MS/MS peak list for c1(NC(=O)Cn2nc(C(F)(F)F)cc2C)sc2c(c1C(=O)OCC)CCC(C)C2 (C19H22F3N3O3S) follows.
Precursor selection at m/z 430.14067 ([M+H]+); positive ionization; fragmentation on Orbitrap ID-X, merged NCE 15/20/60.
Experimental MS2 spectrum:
picco 206.06346: 999, picco 384.09861: 749, picco 234.05841: 371, picco 224.07410: 214, picco 430.13869: 65, picco 164.01633: 36
